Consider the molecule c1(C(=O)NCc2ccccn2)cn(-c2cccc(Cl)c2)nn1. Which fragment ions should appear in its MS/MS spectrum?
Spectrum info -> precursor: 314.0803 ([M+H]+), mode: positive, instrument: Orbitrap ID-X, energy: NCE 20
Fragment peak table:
s [>30%]: 93.057 [C6H7N+]	110.060	119.060 [C7H7N2+]	241.053	286.074	314.080 [C15H13ClN5O+]
m [5-30%]: 109.076 [C6H9N2+]	140.026	159.055	168.021	194.024	234.079	259.063	268.064	269.048
w [<5%]: 107.060 [C6H7N2+]	149.070	178.005	180.021	231.068
